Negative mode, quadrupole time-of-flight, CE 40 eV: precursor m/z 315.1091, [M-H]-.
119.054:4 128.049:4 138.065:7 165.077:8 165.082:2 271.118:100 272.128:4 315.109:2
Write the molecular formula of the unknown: C15H16N4O4
Main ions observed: 271.118 C14H15N4O2-; 165.077 C7H9N4O-; 138.065 C6H8N3O-; 128.049 C9H6N-
Can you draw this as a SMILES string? O=C(O)c1ccc(C(=O)N2CCCC(c3nc(=O)[nH][nH]3)C2)cc1
Identify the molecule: 4-[3-(5-oxo-2,5-dihydro-1H-1,2,4-triazol-3-yl)piperidine-1-carbonyl]benzoic acid
